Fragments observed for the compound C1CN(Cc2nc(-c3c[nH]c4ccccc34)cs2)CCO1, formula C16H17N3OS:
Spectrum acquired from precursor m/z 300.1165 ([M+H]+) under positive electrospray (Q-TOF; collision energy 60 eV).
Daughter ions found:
173.0303 (100.0)
129.0582 (56.1)
100.0765 (46.6) (C5H10NO+)
172.0222 (22.4)
146.0194 (21.1)
175.0270 (6.9)
186.0382 (6.1)
70.0654 (6.0) (C4H8N+)
128.0504 (5.7)
179.0611 (5.6)
102.0470 (5.2)
115.0553 (5.0)
CCS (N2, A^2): 170.4
